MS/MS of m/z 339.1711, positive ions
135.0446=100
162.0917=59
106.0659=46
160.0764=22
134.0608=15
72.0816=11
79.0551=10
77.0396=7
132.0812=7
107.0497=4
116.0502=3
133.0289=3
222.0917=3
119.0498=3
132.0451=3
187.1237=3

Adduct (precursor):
[M+H]+
Neutral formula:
C20H22N2O3
Which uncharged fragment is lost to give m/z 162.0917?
C10H11NO2
Identify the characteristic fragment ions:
77.0396 = phenyl
Substructures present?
carboxylic acid, lactam, tertiary amine, benzene ring
Translate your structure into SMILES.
CCN(Cc1ccccc1C(=O)O)C1CCN(c2ccccc2)C1=O
Instrument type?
Bruker timsTOF Pro 2
Energy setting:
40 eV
Collision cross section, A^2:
179.9
